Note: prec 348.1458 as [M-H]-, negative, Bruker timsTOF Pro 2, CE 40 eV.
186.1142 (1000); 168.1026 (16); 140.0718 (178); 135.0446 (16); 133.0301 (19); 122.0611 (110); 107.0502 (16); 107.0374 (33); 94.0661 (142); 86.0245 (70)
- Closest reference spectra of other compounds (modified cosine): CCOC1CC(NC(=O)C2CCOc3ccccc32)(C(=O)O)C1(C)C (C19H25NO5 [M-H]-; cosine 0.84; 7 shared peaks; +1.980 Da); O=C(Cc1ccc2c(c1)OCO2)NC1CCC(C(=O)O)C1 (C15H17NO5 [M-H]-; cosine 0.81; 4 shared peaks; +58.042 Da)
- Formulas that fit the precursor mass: C14H19F4N5O (+1.4 ppm), C18H23NO6 (+1.5 ppm), C10H21FN9O2P (-2.6 ppm), C14H24F5NOS (+9.2 ppm); 54 CHNOPSFCl formulas within 10 ppm
- Formula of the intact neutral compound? C18H23NO6
- Elucidated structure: CCOC1CC(NC(=O)Cc2ccc3c(c2)OCO3)(C(=O)O)C1(C)C
- Proposed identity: 1-[2-(1,3-dioxaindan-5-yl)acetamido]-3-ethoxy-2,2-dimethylcyclobutane-1-carboxylic acid
